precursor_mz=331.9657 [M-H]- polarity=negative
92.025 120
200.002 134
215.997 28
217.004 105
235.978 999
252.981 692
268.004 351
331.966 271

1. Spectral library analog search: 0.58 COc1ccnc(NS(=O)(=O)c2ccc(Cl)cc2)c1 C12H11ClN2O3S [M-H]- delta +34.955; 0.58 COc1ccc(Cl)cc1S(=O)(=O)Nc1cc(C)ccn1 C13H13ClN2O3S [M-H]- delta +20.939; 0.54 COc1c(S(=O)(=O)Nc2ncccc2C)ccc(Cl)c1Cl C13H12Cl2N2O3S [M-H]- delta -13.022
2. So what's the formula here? C11H9Cl2N3O3S
3. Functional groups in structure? methoxy, sulfonamide, benzene ring, aryl chloride
4. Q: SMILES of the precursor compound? COc1nccnc1NS(=O)(=O)c1cccc(Cl)c1Cl
5. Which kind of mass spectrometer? Orbitrap ID-X
6. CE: NCE 20%
